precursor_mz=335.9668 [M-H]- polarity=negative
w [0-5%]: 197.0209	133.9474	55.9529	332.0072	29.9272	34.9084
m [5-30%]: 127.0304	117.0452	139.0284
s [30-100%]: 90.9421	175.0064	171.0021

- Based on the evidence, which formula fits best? C13H8ClN3O2S2
- 2D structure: O=C(Nc1ccc(-c2nccs2)cc1)c1snc(O)c1Cl
- Instrument: Bruker timsTOF Pro 2
- Collision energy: 60 eV
- Collision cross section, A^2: 178.2
